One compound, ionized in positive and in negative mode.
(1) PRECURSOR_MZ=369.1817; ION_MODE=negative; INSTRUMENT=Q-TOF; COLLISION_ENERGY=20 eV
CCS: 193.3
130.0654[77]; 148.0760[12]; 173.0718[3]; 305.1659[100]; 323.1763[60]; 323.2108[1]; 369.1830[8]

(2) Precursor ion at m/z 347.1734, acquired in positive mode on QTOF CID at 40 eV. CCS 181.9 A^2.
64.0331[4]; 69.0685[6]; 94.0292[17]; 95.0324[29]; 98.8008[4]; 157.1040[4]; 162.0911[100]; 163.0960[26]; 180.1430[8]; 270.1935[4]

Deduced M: 324.1835 from 369.1817 as [M+HCOO]-, 324.1842 from 347.1734 as [M+Na]+.
FORMULA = C20H24N2O2
FRAGMENTS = from the [M+Na]+ precursor, 162.0911 C10H12NO+
SMILES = Cc1cc(C)cc(CCNC(=O)NC2c3ccccc3CC2O)c1
NAME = 1-[2-(3,5-dimethylphenyl)ethyl]-3-[(1R,2S)-2-hydroxy-2,3-dihydro-1H-inden-1-yl]urea
